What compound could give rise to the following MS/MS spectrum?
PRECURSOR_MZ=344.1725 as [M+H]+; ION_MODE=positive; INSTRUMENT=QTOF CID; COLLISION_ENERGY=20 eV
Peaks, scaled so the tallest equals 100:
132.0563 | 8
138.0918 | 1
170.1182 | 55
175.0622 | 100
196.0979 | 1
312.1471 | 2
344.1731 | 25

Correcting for [M+H]+, the parent compound comes out at 344.1725 - 1.0073 = 343.1652 Da.
We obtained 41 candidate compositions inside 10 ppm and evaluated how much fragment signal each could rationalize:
C14H22FN5O4 -1.0 ppm, 100%
C17H21N5O3 +2.3 ppm, 100%
C15H26N3O4P -2.5 ppm, 100%
C11H22N9O2P +5.3 ppm, 100%
C12H19F2N9O -8.3 ppm, 100%
Rather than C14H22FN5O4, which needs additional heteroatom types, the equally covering C17H21N5O3 is selected (+2.3 ppm, RDBE 10).
Proposed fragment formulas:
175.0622 C8H7N4O+, loss of C9H15NO2
170.1182 C9H16NO2+, loss of C8H6N4O
132.0563 C7H6N3+, loss of C10H16N2O3
Product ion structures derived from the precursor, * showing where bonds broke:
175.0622 *C(=O)NCc1nnc2ccccn12
170.1182 *N1CCC2(CC1)CC2C(=O)OC
132.0563 *Cc1nnc2ccccn12
ID: COC(=O)C1CC12CCN(C(=O)NCc1nnc3ccccn13)CC2  FORMULA: C17H21N5O3
